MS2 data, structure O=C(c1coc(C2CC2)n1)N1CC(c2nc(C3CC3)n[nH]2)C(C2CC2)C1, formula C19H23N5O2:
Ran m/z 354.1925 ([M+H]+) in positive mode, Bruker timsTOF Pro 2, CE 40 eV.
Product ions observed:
strong	136.040 [C7H6NO2+]
medium	245.134	202.134 [C12H16N3+]	190.134 [C11H16N3+]	110.072 [C5H8N3+]	109.040 [C5H5N2O+]	108.044 [C6H6NO+]	80.050 [C5H6N+]
Collision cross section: 188.9
